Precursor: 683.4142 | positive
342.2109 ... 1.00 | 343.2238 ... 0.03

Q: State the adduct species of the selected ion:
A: [2M+H]+
Q: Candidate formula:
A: C16H25F2N5O
Q: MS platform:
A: Bruker timsTOF Pro 2
Q: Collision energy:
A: 20 eV
Q: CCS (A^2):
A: 270.9
